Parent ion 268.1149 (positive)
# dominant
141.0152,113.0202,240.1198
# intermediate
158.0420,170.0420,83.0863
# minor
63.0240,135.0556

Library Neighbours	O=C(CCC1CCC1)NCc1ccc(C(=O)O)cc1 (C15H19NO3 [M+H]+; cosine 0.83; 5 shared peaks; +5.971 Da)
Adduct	[M+H-H2O]+
Candidate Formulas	C14H17F2NO3 (+1.9 ppm), C8H19N3O8 (+3.4 ppm), C10H24NO4PS (+6.4 ppm), C12H14F3N5 (-6.8 ppm); 25 CHNOPSFCl formulas within 10 ppm
Formula	C14H17F2NO3
Neutral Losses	CO (carbon monoxide) to 240.1198
Groups	carboxylic acid, amide, benzene ring, aryl fluoride
Smiles	CCC(CC)(CNC(=O)c1cc(F)cc(F)c1)C(=O)O
Instrument	Bruker timsTOF Pro 2
Collision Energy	stepped 20/40/60 eV
Ccs	163.2
